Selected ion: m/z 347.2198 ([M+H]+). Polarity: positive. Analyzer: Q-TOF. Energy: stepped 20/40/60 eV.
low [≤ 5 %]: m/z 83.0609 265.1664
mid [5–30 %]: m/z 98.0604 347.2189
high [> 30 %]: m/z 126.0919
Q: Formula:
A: C17H26N6O2
Q: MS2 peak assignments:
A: 265.1664 C13H21N4O2+; 126.0919 C7H12NO+; 98.0604 C5H8NO+
Q: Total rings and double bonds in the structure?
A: 8
Q: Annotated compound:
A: N-{[(2S,3S)-4-ethyl-3-(1-methyl-1H-imidazol-2-yl)morpholin-2-yl]methyl}-3-(1H-pyrazol-1-yl)propanamide
Q: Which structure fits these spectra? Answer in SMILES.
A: C1COC(CNC(=O)CCn2cccn2)C(c2nccn2C)N1CC
